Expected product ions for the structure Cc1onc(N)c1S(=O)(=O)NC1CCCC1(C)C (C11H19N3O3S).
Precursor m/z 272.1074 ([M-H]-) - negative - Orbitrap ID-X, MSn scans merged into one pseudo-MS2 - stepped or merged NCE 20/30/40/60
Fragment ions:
major (> 30 %): 272.1067	63.9622
moderate (5–30 %): 176.0747	137.1083	64.9699
minor (≤ 5 %): 158.0641	111.0197	41.0143
